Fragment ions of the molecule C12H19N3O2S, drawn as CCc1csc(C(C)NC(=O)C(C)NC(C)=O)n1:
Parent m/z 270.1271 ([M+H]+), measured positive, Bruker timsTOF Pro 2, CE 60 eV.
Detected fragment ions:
70.996 14
72.003 11
85.011 9
87.027 11
99.013 2
110.007 2
114.038 5
125.030 100
127.026 6
140.053 46
CCS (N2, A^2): 157.6
